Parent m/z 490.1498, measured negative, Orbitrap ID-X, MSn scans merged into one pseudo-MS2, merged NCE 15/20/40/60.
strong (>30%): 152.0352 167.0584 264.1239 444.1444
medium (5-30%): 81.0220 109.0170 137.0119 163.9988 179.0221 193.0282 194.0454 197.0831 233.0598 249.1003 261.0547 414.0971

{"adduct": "[M+HCOO]-", "candidate_formulas": "C21H24ClN5O4 (-0.2 ppm), C17H22F3N7O2S (+1.8 ppm), C15H25F6NO7 (-4.3 ppm), C17H32ClNO8S (-4.8 ppm); 102 CHNOPSFCl formulas within 5 ppm", "formula": "C21H24ClN5O4", "fragments": "444.1444 C21H23ClN5O4-, 414.0971 C19H17ClN5O4-, 264.1239 C14H18NO4-, 261.0547 C12H10ClN4O-, 233.0598 C11H10ClN4-, 197.0831 C11H9N4-, 193.0282 C8H6ClN4-", "rdbe": "12", "smiles": "COc1cc(NC(=O)C2CCCN(c3nnc4ccc(Cl)cn34)C2)cc(OC)c1OC", "name": "1-{6-CHLORO-[1,2,4]TRIAZOLO[4,3-A]PYRIDIN-3-YL}-N-(3,4,5-TRIMETHOXYPHENYL)PIPERIDINE-3-CARBOXAMIDE"}
